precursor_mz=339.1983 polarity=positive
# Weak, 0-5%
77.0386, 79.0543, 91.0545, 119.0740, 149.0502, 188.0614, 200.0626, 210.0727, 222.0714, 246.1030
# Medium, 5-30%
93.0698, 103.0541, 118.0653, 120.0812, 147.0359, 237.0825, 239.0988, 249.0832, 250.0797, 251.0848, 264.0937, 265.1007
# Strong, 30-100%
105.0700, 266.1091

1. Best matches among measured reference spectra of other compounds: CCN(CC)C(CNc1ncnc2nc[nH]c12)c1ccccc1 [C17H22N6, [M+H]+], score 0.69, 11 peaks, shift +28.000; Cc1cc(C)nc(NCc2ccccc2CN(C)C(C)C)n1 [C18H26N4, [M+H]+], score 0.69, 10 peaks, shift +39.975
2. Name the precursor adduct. [M+H]+
3. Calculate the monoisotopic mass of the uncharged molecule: 338.1907
4. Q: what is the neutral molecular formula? C20H23FN4
5. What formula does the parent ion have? C20H24FN4+
6. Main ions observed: 266.1091 C16H13FN3+, 250.0797 C15H9FN3+, 249.0832 C16H10FN2+, 120.0812 C8H10N+, 105.0700 C8H9+
7. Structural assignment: CCN(CC)Cc1cccc(CNc2ncnc3ccc(F)cc23)c1
8. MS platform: Bruker timsTOF Pro 2
9. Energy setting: 40 eV
10. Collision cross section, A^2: 178.6
